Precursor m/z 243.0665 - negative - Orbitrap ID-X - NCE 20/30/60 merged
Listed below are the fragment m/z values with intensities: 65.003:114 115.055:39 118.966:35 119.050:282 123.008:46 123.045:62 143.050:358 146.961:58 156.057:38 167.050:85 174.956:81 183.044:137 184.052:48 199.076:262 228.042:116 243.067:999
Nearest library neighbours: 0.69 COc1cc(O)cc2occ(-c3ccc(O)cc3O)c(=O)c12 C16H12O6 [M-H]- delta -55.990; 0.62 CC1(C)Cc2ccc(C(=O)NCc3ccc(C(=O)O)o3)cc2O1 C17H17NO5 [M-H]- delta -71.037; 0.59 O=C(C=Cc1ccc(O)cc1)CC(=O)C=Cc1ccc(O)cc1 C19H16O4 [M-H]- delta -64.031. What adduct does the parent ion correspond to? [M-H]-. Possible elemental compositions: C6H14ClFN4O3 (-0.3 ppm), C14H12O4 (+0.9 ppm), C7H18ClN2O3P (-2.4 ppm), C6H16N2O6S (+3.6 ppm), C15H8N4 (-4.6 ppm); 12 CHNOPSFCl formulas within 5 ppm. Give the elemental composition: C14H12O4. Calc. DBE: 9. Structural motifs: phenol, methoxy, benzene ring. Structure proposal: COc1cc(C=Cc2ccc(O)cc2)oc(=O)c1. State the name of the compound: 6-[2-(4-Hydroxyphenyl)ethenyl]-4-methoxypyran-2-one. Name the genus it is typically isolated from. Alpinia.
